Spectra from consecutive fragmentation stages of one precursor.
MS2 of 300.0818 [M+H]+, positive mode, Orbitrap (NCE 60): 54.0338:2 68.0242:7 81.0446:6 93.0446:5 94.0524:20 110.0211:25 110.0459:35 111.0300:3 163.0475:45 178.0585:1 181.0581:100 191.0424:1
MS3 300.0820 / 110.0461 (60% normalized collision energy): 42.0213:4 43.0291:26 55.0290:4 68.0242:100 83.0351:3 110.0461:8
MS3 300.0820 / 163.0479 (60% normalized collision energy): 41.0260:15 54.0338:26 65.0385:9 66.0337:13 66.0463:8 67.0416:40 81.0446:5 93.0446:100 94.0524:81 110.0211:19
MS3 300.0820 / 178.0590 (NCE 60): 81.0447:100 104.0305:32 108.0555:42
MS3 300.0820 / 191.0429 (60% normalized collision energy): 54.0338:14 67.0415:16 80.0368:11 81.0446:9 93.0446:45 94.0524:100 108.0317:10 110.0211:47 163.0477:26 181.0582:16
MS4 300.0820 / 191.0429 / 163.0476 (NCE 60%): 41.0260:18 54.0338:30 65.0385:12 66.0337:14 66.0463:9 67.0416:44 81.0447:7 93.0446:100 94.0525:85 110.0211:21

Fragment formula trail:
C10H9F3N7O+, minus C7H5F3N2O gives C3H4N5+
C10H9F3N7O+, minus C4H3N5O gives C6H6F3N2+
Q: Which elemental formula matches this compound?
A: C10H8F3N7O
Q: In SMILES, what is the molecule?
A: FC(F)(F)Cn1ccc(Cc2nc(-c3ncn[nH]3)no2)n1
